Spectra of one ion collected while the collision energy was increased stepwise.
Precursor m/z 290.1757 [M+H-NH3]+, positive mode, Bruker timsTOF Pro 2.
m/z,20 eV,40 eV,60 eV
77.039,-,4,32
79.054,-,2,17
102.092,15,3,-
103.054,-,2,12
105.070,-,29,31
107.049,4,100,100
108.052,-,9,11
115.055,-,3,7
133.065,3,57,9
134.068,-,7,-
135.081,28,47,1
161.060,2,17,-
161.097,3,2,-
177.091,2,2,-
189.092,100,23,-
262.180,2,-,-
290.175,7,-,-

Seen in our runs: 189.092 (C12H13O2+) tops the low-energy scan, 107.049 (C7H7O+) tops the high-energy scan.
- Identify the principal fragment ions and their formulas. 189.092 C12H13O2+; 161.060 C10H9O2+; 135.081 C9H11O+; 133.065 C9H9O+; 107.049 C7H7O+; 105.070 C8H9+; 103.054 C8H7+; 102.092 C5H12NO+
- Which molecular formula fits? C17H26N2O3
- Please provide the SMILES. CCOc1ccc(CC(CNC(=O)C(C)(C)C)C(N)=O)cc1
- Compound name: 3-(2,2-dimethylpropanamido)-2-[(4-ethoxyphenyl)methyl]propanamide
